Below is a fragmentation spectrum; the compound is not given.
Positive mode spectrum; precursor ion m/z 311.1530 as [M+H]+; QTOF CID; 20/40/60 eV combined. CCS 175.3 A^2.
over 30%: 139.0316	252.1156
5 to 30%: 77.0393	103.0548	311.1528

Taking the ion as [M+H]+, the neutral mass is 311.1530 - 1.0073 = 310.1457 Da.
formula_candidates=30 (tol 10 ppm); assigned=C16H23ClN2O2; error=+3.0 ppm; rdbe=6
MS2 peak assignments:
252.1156 C14H19ClNO+, loss of C2H5NO
139.0316 C8H8Cl+, loss of C8H16N2O2
103.0548 C8H7+, loss of C8H17ClN2O2
77.0393 C6H5+, loss of C10H19ClN2O2; phenyl
Substructure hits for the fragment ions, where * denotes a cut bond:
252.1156 *C(NCc1ccc(C)c(Cl)c1)C1CCOCC1
139.0316 *Cc1ccc(C)c(Cl)c1
103.0548 *Cc1ccc(C)c(*)c1
Verdict: 3-{[(3-chloro-4-methylphenyl)methyl]amino}-3-(oxan-4-yl)propanamide, formula C16H23ClN2O2, SMILES c1(CNC(CC(N)=O)C2CCOCC2)ccc(C)c(Cl)c1.
